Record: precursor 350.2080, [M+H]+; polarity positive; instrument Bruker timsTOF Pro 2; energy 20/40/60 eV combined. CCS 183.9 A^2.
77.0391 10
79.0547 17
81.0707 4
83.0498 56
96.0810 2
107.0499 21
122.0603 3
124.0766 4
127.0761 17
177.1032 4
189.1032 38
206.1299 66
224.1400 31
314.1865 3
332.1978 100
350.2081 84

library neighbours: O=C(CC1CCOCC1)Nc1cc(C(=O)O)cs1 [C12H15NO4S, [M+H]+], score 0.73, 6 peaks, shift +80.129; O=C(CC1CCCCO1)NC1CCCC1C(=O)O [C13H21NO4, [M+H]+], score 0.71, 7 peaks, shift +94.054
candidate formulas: C18H27N3O4 (+1.6 ppm), C19H23N7 (-2.2 ppm), C21H29ClFN (+9.9 ppm); 29 CHNOPSFCl formulas within 10 ppm
formula: C18H27N3O4
precursor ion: C18H28N3O4+
fragments: 332.1978 C18H26N3O3+; 224.1400 C11H18N3O2+; 206.1299 C11H16N3O+; 189.1032 C11H13N2O+; 127.0761 C7H11O2+; 107.0499 C7H7O+; 83.0498 C5H7O+; 79.0547 C6H7+
smiles: O=C(CC1CCOCC1)NCC1CC(c2nc(C3CC3)no2)CC1O
